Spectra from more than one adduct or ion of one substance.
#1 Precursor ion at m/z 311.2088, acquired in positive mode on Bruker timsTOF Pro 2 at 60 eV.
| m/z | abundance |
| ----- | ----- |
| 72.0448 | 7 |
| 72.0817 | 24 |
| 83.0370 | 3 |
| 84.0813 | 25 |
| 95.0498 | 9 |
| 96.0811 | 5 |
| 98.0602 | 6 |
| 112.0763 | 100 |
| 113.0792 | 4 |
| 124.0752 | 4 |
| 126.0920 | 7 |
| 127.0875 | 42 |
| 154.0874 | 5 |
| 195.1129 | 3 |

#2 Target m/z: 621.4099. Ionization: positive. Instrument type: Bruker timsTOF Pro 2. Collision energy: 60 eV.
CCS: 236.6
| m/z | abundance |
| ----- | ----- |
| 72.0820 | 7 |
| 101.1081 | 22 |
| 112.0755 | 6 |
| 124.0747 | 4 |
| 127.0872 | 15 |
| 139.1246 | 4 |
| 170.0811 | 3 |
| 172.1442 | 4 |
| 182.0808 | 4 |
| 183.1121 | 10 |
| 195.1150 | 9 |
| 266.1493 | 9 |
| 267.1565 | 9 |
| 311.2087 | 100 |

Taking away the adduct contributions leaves 310.2015 from 311.2088 as [M+H]+, 310.2013 from 621.4099 as [2M+H]+.
1. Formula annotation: C15H26N4O3
2. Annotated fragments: from the [2M+H]+ precursor, 311.2087 C15H27N4O3+, 266.1493 C13H20N3O3+, 183.1121 C9H15N2O2+, 127.0872 C6H11N2O+, 101.1081 C5H13N2+
3. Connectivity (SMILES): CC1C(=O)N(CCN(C)C)CN1C(=O)C1(C)CCC(=O)NC1
4. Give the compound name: 5-{3-[2-(dimethylamino)ethyl]-5-methyl-4-oxoimidazolidine-1-carbonyl}-5-methylpiperidin-2-one
